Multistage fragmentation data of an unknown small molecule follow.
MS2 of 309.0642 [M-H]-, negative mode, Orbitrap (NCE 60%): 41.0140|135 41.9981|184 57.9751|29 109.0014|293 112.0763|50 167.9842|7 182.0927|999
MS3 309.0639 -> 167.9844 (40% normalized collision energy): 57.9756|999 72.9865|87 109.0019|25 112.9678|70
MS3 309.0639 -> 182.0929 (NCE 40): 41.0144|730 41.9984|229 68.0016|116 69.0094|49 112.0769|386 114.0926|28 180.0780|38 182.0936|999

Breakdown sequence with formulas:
C10H12F3N4O2S- -(C7H11NO2)-> C3HF3N3S-
FORMULA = C10H13F3N4O2S
SMILES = O=C(Nc1nnc(C(F)(F)F)s1)N1CCC(CO)CC1
